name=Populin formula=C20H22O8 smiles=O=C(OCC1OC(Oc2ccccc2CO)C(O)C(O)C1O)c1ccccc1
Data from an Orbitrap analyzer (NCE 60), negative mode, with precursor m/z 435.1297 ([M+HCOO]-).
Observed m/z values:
strong (>30%): 123.0449 121.0292 44.9978
medium (5-30%): 93.0342
